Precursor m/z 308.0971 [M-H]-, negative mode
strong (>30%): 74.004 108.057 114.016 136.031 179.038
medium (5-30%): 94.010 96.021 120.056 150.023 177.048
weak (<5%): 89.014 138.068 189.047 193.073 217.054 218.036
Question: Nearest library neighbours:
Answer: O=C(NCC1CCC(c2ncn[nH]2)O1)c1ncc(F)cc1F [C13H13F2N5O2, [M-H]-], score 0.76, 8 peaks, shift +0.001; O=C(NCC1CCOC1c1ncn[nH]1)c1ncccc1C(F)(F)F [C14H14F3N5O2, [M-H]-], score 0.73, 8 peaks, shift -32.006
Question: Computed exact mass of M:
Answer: 309.1037
Question: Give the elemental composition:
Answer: C13H13F2N5O2
Question: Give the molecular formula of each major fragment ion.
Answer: 114.016 C5H2F2N-, 108.057 C5H6N3-, 94.010 C5HFN-
Question: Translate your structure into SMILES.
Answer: O=C(NCC1CCOC1c1ncn[nH]1)c1ncc(F)cc1F
Question: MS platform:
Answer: Bruker timsTOF Pro 2
Question: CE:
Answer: 40 eV
Question: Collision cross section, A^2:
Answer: 167.8
